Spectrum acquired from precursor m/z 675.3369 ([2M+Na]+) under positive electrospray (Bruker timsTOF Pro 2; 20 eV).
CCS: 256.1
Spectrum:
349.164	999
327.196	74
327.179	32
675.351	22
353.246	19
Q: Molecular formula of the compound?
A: C18H22N4O2
